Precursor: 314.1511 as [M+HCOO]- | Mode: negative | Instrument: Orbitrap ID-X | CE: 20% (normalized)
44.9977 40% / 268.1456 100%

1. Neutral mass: 269.1528
2. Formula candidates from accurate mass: C16H19N3O (+0.3 ppm), C8H23N5O3S (+2.7 ppm), C13H20FN3O2 (-3.9 ppm); 4 CHNOPSFCl formulas within 5 ppm
3. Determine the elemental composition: C16H19N3O
4. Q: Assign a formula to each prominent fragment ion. 268.1456 C16H18N3O-
5. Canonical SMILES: Cc1ccc(NC(=O)C2CC2c2cncn2C)cc1C
